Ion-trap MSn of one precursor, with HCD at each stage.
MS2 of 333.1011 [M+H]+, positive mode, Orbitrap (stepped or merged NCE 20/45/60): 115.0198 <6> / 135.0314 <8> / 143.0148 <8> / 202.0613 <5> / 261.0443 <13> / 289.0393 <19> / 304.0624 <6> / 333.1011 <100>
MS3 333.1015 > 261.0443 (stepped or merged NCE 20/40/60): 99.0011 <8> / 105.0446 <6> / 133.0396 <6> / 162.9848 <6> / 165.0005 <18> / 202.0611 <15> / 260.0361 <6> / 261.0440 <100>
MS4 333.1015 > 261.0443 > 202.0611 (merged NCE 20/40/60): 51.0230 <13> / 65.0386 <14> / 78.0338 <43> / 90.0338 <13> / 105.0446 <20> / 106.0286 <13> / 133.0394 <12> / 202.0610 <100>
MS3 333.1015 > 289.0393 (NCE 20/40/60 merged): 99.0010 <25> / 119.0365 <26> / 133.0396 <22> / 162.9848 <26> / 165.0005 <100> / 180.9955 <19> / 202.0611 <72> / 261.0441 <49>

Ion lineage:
C15H17N4O3S+ -(C4H8O)-> C11H9N4O2S+ -(CHNS)-> C10H8N3O2+
C15H17N4O3S+ -(C3H8)-> C12H9N4O3S+
FORMULA: C15H16N4O3S
SMILES: c1(-c2nn3c(=O)c(C)nnc3s2)cccc(OCC)c1OCC
NAME: 7-(2,3-diethoxyphenyl)-3-methyl-4H-[1,3,4]thiadiazolo[2,3-c][1,2,4]triazin-4-one
